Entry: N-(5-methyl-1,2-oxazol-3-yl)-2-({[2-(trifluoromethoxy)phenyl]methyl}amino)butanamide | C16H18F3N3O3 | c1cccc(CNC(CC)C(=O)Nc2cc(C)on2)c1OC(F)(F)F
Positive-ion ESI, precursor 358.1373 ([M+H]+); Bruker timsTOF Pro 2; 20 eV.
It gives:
```text
175.037/11
232.095/100
273.085/4
358.137/22
```
CCS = 176.8
